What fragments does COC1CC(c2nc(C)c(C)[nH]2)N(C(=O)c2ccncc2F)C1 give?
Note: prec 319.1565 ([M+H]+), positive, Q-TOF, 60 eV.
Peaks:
69.0146 0.08
70.0662 0.04
76.0192 0.16
78.0348 0.07
95.0613 0.03
96.0250 0.81
97.0765 0.02
110.0406 0.03
117.0454 0.04
123.0924 0.20
124.0199 0.86
131.0613 0.16
132.0688 0.29
134.0842 0.03
135.0922 0.04
137.0517 0.03
145.0767 0.06
146.0845 0.08
147.0923 1.00
151.0874 0.14
